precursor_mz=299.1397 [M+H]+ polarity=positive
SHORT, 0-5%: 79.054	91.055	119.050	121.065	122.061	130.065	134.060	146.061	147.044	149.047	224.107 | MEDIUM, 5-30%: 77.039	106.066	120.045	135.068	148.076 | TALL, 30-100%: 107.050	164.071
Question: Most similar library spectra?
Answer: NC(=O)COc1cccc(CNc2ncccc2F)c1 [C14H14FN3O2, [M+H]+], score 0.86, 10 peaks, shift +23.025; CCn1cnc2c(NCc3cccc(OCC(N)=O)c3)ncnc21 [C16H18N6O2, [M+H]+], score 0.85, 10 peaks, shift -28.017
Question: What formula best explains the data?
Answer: C17H18N2O3
Question: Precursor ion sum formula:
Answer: C17H19N2O3+
Question: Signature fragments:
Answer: 91.055 = benzyl/tropylium; 77.039 = phenyl
Question: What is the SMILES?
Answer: NC(=O)COc1cccc(CN2CCOc3ccccc32)c1
Question: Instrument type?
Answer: Bruker timsTOF Pro 2
Question: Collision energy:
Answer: 40 eV
Question: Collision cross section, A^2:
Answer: 164.5
